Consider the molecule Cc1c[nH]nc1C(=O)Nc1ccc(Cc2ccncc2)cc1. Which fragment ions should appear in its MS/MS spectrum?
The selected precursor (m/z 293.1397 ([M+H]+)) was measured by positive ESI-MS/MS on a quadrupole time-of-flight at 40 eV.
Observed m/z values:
109.0404 (100), 185.1081 (81), 211.0872 (20), 184.1004 (12), 169.0895 (9), 93.0580 (5), 168.0811 (5), 167.0732 (3)
Ion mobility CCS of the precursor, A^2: 183.1
